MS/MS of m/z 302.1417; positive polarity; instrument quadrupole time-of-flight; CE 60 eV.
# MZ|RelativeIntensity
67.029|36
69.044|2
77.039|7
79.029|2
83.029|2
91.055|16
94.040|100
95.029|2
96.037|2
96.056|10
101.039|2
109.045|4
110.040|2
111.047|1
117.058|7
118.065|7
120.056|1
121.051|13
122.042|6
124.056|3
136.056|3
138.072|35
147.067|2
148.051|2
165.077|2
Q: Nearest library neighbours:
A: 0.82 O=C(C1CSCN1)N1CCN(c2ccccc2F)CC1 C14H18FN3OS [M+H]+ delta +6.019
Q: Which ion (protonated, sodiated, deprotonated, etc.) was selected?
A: [M+H]+
Q: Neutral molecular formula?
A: C15H16FN5O
Q: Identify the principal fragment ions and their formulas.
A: 138.072 C8H9FN+, 122.042 C7H5FN+, 121.051 C5H5N4+, 118.065 C8H8N+, 109.045 C7H6F+, 96.056 C4H6N3+, 94.040 C4H4N3+, 77.039 C6H5+
Q: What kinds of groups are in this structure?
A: amide; aniline nitrogen; benzene ring; piperazine; aryl fluoride
Q: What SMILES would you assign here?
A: Nc1nccnc1C(=O)N1CCN(c2ccccc2F)CC1
